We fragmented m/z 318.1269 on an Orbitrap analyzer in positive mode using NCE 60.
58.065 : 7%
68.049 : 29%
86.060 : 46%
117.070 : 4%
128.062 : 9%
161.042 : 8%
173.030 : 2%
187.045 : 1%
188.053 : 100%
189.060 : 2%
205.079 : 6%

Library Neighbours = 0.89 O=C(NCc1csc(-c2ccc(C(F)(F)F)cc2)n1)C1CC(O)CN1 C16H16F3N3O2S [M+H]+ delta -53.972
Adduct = [M+H]+
Candidate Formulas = C16H19N3O2S (-0.5 ppm), C10H18F3N3O5 (-0.7 ppm), C8H23N5O4S2 (+1.5 ppm), C24H15N (-2.6 ppm), C10H25Cl2N5S (-3.6 ppm); 25 CHNOPSFCl formulas within 5 ppm
Formula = C16H19N3O2S
Name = (2S,4R)-4-hydroxy-N-(4-(4-methylthiazol-5-yl)benzyl)pyrrolidine-2-carboxamide
Smiles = Cc1ncsc1-c1ccc(CNC(=O)C2CC(O)CN2)cc1
